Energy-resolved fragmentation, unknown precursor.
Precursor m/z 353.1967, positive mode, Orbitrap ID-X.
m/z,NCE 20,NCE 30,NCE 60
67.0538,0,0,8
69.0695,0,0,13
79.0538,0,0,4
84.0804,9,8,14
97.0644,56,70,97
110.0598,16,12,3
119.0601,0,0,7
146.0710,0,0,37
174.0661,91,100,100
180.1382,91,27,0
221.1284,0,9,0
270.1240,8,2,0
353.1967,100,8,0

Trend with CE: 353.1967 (C20H25N4O2+) dominant early, 174.0661 (C9H8N3O+) dominant late.
- How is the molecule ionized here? [M+H]+
- What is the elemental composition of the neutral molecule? C20H24N4O2
- Compound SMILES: CC1(C)CC1C(=O)N1CCC(Oc2ncc(-c3ccncc3)cn2)CC1
- Identified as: 2-{[1-(2,2-dimethylcyclopropanecarbonyl)piperidin-4-yl]oxy}-5-(pyridin-4-yl)pyrimidine
